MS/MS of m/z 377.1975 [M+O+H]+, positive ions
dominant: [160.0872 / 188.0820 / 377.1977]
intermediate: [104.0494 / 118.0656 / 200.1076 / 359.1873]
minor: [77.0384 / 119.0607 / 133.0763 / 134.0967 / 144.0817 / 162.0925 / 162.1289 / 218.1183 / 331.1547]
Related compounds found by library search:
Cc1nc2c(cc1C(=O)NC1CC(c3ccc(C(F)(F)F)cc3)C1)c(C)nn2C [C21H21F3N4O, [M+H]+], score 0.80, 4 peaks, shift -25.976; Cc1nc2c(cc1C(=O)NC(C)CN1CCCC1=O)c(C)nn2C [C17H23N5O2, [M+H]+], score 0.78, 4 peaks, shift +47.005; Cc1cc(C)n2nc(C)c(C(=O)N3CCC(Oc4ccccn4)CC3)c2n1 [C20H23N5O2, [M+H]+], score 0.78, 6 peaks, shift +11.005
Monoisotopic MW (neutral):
360.1950
Molecular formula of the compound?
C22H24N4O
Which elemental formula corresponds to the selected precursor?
C22H25N4O2+
Assigned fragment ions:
359.1873 C22H23N4O+, 200.1076 C13H14NO+, 188.0820 C10H10N3O+, 160.0872 C9H10N3+, 118.0656 C8H8N+
Which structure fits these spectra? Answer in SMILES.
CCc1cccc2c1N(C(=O)Cc1nnc(-c3ccccc3)n1C)CCC2
Which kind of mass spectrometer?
Bruker timsTOF Pro 2
Energy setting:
stepped 20/40/60 eV
Collision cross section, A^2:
187.4
